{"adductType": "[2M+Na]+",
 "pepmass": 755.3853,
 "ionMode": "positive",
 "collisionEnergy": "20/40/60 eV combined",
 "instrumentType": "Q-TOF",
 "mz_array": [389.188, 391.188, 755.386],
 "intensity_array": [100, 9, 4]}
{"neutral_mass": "366.1977", "formula": "C19H30N2O3S", "precursor_ion": "C38H60N4NaO6S2+"}
